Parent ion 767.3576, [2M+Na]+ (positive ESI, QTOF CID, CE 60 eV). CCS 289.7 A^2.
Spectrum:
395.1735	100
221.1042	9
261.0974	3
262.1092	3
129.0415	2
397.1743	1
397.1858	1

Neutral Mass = 372.1838
Precursor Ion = C48H48N4NaO4+
Formula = C24H24N2O2
Rdbe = 14
Name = 2-(2,3-dihydro-1H-inden-5-yloxy)-N-[(4-methylphenyl)(pyridin-2-yl)methyl]acetamide
Smiles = Cc1ccc(C(NC(=O)COc2ccc3c(c2)CCC3)c2ccccn2)cc1
